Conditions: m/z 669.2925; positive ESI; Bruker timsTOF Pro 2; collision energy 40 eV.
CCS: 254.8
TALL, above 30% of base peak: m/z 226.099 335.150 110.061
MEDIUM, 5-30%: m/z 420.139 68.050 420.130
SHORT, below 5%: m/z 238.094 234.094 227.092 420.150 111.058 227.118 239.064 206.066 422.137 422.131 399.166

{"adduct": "[2M+H]+", "formula": "C19H18N4O2", "fragments": "335.150 C19H19N4O2+, 226.099 C13H12N3O+, 110.061 C6H8NO+, 68.050 C4H6N+", "smiles": "Cc1noc(C)c1CNc1nnc(Cc2ccc3ccccc3c2)o1"}
